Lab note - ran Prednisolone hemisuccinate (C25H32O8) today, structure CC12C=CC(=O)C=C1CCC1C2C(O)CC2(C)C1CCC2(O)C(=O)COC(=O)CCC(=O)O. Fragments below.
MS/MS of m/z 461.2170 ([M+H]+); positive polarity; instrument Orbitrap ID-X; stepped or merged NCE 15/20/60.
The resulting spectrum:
+++ > 30 %:
73.028 [C3H5O2+], 101.023 [C4H5O3+], 121.065 [C8H9O+], 147.080 [C10H11O+], 171.081 [C12H11O+], 289.160 [C21H21O+], 307.170 [C21H23O2+], 325.181 [C21H25O3+]
++ 5–30 %:
55.018 [C3H3O+], 91.054 [C7H7+], 105.070 [C8H9+], 119.085 [C9H11+], 173.096 [C12H13O+], 223.112 [C16H15O+], 265.160 [C19H21O+], 279.175 [C20H23O+]
